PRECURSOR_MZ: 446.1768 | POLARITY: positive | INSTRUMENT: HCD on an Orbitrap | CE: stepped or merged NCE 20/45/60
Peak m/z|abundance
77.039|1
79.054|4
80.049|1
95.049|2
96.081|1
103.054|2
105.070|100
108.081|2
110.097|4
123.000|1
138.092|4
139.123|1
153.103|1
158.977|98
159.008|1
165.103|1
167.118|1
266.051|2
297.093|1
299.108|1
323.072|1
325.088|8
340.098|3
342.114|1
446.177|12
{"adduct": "[M+H]+", "neutral_mass": "445.1688", "candidate_formulas": "C20H30ClFN3O3P (-0.5 ppm), C24H29Cl2N3O (+1.7 ppm), C14H29ClFN7O4S (+4.7 ppm); 89 CHNOPSFCl formulas within 5 ppm", "formula": "C24H29Cl2N3O", "precursor_ion": "C24H30Cl2N3O+", "fragments": "325.088 C16H19Cl2N2O+, 158.977 C7H5Cl2+, 138.092 C8H12NO+, 110.097 C7H12N+, 105.070 C8H9+, 79.054 C6H7+", "class": "Organoheterocyclic compounds / Azaspirodecane derivatives", "smiles": "Cc1ccc(CNC(=O)N2CCCC3(CCN(Cc4ccc(Cl)c(Cl)c4)C3)C2)cc1"}
